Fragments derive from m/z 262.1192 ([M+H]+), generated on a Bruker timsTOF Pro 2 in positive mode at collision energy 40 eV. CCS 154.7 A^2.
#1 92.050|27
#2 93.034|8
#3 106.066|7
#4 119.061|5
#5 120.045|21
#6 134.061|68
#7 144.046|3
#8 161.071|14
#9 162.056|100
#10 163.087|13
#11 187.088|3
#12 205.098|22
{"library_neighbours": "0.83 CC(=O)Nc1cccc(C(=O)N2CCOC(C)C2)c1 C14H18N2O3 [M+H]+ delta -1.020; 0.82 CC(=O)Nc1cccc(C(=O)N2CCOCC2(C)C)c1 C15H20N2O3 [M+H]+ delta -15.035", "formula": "C13H15N3O3", "fragments": "205.098 C11H13N2O2+, 162.056 C9H8NO2+, 134.061 C8H8NO+, 120.045 C7H6NO+, 92.050 C6H6N+", "smiles": "CC(=O)Nc1cccc(C(=O)N2CCNC(=O)C2)c1"}
